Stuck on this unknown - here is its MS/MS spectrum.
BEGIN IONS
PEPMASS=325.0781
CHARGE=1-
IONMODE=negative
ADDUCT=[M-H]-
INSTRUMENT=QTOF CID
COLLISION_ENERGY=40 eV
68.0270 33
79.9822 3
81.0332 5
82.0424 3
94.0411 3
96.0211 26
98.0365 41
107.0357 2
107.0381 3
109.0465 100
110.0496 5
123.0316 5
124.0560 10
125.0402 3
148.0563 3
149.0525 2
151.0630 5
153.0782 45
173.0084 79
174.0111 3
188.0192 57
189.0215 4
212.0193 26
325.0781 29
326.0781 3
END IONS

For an [M-H]- ion, the uncharged species has mass 325.0781 + 1.0073 = 326.0854 Da.
formula_candidates=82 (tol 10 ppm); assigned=C13H15FN4O3S; error=+1.5 ppm; rdbe=8
Peak-by-peak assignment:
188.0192 C7H7FNO2S-, loss of C6H7N3O
173.0084 C7H6FO2S-, loss of C6H8N4O
153.0782 C6H9N4O-, loss of C7H5FO2S
109.0465 C7H6F-, loss of C6H8N4O3S
98.0365 C3H4N3O-, loss of C10H10FNO2S
Observed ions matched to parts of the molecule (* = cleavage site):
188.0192 *NS(=O)(=O)c1cc(F)ccc1C
173.0084 *S(=O)(=O)c1cc(F)ccc1C
153.0782 *NC1CCOC1c1ncn[nH]1
109.0465 *c1cc(F)ccc1C
So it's Cc1ccc(F)cc1S(=O)(=O)NC1CCOC1c1ncn[nH]1, which fits C13H15FN4O3S.
